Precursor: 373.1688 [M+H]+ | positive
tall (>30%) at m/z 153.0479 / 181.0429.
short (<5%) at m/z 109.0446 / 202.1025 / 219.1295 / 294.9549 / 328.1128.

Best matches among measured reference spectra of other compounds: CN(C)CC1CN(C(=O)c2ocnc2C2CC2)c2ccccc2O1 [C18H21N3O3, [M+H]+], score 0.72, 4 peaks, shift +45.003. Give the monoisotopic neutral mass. 372.1620. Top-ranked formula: C19H24N4O2S. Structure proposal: CN(C)C(=O)C(Cc1ccccc1)NC(=O)C1CCCN1c1nccs1. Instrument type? Orbitrap ID-X. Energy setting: NCE 30.
